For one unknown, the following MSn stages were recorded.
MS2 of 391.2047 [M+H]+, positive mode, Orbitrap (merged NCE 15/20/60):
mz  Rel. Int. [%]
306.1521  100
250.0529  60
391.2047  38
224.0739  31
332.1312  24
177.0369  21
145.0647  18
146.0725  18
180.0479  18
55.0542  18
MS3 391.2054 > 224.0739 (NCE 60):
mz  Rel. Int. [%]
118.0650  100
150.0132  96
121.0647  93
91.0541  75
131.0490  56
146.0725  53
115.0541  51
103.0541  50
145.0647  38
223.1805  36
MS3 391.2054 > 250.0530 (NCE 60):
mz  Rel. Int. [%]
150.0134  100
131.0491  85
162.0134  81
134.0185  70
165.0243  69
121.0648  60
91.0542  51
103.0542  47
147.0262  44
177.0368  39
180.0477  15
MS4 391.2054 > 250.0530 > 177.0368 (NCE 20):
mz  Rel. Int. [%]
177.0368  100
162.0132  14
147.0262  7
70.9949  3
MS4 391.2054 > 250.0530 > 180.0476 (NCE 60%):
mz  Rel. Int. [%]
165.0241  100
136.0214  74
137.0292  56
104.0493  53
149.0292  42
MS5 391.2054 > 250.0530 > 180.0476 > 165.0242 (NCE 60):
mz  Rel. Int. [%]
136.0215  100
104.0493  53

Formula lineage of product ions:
C21H31N2O3S+ -(C10H17NO)-> C11H14NO2S+
C21H31N2O3S+ -(C9H19N)-> C12H12NO3S+ -(C2H3NO2)-> C10H9OS+
C21H31N2O3S+ -(C9H19N)-> C12H12NO3S+ -(C3H2O2)-> C9H10NOS+ -(CH3)-> C8H7NOS+
Formula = C21H30N2O3S
Smiles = COc1ccccc1C1C(C(=O)NC(C)C)SCC(=O)N1C1CCCCC1
